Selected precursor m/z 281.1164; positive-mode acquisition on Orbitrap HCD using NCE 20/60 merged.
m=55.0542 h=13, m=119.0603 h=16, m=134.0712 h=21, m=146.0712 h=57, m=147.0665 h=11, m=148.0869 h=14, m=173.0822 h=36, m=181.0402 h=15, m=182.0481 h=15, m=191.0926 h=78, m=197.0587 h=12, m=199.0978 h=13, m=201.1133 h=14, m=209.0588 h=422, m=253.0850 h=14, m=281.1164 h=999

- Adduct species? [M+H]+
- Candidate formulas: C13H17ClN4O (+0.1 ppm), C8H14F2N6O3 (-1.5 ppm), C18H16O3 (-2.9 ppm); 16 CHNOPSFCl formulas within 5 ppm
- Molecular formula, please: C13H17ClN4O
- Interpreted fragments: 209.0588 C9H10ClN4+; 173.0822 C9H9N4+; 146.0712 C8H8N3+
- SMILES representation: Cc1nn(C)c2nc(N3CCC(O)CC3)cc(Cl)c12
